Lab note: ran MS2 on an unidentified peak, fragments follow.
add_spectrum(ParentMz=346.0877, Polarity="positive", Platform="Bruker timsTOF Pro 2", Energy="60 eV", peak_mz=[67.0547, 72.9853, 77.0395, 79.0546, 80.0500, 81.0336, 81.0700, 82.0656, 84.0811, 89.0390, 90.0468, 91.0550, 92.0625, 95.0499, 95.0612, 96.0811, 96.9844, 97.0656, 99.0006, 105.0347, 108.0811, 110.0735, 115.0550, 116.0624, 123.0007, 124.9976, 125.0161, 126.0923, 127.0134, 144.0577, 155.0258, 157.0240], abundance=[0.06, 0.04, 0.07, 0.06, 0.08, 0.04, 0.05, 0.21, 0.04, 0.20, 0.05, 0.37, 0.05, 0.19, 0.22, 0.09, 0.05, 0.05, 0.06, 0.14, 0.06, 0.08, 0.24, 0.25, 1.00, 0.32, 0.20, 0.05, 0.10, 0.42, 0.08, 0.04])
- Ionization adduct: [M+H]+
- Formula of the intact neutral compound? C15H20ClNO4S
- Elucidated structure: COCc1cc(Cl)cc(S(=O)(=O)N2CCC3(CCOC3)C2)c1
